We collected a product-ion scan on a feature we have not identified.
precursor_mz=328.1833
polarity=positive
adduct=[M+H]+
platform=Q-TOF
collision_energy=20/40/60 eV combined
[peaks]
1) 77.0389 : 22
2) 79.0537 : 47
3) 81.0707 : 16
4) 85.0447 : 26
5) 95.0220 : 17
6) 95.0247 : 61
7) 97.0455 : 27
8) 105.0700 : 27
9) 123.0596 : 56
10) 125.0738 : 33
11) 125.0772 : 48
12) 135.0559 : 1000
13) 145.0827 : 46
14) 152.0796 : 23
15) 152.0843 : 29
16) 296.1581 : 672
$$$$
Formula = C16H23F2N3O2
Smiles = COC1(CNC(=O)c2cnn(C3CC3)c2)CCC(C(F)F)CC1
Name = 1-cyclopropyl-N-{[4-(difluoromethyl)-1-methoxycyclohexyl]methyl}-1H-pyrazole-4-carboxamide
